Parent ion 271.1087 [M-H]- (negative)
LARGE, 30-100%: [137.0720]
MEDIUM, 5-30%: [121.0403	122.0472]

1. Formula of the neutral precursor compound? C15H16N2O3
2. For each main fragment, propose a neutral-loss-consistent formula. 137.0720 C7H9N2O-, 122.0472 C6H6N2O-, 121.0403 C6H5N2O-
3. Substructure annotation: carboxylic acid, benzene ring, pyrimidine
4. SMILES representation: CC(C)c1cc(=O)n(Cc2cccc(C(=O)O)c2)cn1
5. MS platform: Bruker timsTOF Pro 2
6. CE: 60 eV
7. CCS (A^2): 255.7
